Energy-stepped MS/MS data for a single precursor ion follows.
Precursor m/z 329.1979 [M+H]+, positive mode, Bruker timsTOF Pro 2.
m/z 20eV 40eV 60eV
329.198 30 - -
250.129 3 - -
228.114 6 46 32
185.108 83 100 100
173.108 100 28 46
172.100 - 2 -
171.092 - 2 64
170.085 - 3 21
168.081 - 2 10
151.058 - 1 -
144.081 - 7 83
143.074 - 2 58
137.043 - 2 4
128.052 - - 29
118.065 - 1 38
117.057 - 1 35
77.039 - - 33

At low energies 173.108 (C11H13N2+) dominates the spectrum; 185.108 (C12H13N2+) does so at high energies.
Formula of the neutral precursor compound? C18H24N4O2. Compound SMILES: Cc1nn(-c2ccccc2)c(C)c1CNC(=O)NCC1CCOC1.
